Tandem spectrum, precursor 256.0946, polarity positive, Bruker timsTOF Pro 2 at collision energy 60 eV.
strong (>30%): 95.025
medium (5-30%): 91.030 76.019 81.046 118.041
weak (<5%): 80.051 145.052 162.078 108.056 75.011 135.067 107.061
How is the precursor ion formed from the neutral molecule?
[M+H]+
Mass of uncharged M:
255.0869
For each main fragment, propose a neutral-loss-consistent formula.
95.025 C4H3N2O+; 91.030 C5H3N2+; 80.051 C5H6N+; 76.019 C5H2N+
Ion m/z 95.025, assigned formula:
C4H3N2O+
Proposed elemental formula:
C11H9N7O
Total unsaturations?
11
Which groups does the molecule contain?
amide; pyridine; pyrazole
Candidate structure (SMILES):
O=C(Nc1ccc(-n2cncn2)cn1)c1cc[nH]n1
Annotated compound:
N-[5-(1H-1,2,4-triazol-1-yl)pyridin-2-yl]-1H-pyrazole-3-carboxamide
